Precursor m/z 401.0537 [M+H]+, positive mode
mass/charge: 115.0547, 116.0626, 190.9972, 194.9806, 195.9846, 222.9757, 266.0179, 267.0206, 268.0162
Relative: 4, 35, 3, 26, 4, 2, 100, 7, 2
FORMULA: C16H21BrN2O3S
FRAGMENTS: 266.0179 C12H13BrNO+, 194.9806 C9H8Br+, 116.0626 C9H8+
SMILES: O=C(NCCN1CCS(=O)(=O)CC1)C1(c2ccccc2Br)CC1
INSTRUMENT: Bruker timsTOF Pro 2
COLLISION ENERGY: 40 eV
CCS: 184.8
